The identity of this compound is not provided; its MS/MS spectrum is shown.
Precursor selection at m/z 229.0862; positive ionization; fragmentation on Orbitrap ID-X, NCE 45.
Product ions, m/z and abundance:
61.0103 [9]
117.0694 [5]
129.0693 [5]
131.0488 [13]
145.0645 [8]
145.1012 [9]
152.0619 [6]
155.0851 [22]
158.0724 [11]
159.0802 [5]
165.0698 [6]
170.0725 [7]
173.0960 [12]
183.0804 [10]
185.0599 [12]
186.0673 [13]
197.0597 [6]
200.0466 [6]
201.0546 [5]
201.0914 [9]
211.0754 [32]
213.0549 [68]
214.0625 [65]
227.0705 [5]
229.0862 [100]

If [M+H]+ is correct, the neutral compound is 229.0862 - 1.0073 = 228.0789 Da.
11 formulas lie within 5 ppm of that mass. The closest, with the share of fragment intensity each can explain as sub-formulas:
C6H14ClFN4O2 0.0 ppm, 72%
C5H14FN4O3P +0.7 ppm, 95%
C14H12O3 +1.2 ppm, 97%
C7H18ClN2O2P -2.3 ppm, 67%
best_formula=C14H12O3 ppm_error=+1.2 rdbe=9
Fragment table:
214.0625 C13H10O3+, loss of a methyl radical (CH3)
213.0549 C13H9O3+, loss of CH4
211.0754 C14H11O2+, loss of water (H2O)
186.0673 C12H10O2+, loss of C2H3O
155.0851 C12H11+, loss of C2H2O3
Putative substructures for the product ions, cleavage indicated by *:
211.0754 *c1cc2oc(=O)ccc2cc1C=CC(*)(C)C
Annotated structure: Xanthyletin (C14H12O3), CC1(C)C=Cc2cc3ccc(=O)oc3cc2O1
